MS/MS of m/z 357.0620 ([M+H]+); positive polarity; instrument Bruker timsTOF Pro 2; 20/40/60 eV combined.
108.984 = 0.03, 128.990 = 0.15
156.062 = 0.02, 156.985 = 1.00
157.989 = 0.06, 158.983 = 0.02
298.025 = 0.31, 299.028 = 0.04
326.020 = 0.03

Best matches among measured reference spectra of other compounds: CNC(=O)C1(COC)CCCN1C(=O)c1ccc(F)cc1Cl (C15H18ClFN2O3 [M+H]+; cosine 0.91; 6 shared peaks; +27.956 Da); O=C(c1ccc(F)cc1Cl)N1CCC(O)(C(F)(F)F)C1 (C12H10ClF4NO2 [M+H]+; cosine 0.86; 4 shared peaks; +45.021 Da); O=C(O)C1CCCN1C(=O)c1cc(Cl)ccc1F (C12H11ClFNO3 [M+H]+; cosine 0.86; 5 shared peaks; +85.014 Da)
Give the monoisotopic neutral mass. 356.0539
Which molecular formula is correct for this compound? C16H12ClF3N2O2
Ring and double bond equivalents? 10
Candidate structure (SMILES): CNC(=O)C(NC(=O)c1ccc(Cl)cc1F)c1ccc(F)c(F)c1
